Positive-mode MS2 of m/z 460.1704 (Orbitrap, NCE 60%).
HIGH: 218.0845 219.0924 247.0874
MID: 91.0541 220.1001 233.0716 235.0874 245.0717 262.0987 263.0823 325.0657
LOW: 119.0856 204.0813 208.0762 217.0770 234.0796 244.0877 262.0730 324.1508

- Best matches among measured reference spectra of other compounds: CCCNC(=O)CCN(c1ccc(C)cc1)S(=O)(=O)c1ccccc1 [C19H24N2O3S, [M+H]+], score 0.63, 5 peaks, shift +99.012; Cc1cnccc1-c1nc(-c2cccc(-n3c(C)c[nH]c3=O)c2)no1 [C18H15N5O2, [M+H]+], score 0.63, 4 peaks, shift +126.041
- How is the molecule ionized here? [M+H]+
- Monoisotopic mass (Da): 459.1617
- So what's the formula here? C26H25N3O3S
- Formula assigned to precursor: C26H26N3O3S+
- Assign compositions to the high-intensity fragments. 262.0987 C16H12N3O+; 247.0874 C16H11N2O+; 245.0717 C16H9N2O+; 219.0924 C15H11N2+; 91.0541 C7H7+
- what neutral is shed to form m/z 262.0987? C10H14O2S
- From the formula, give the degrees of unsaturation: 16
- What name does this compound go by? Pavinetant
- Assigned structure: CCC(NC(=O)c1c(NS(C)(=O)=O)c(-c2ccccc2)nc2ccccc12)c1ccccc1
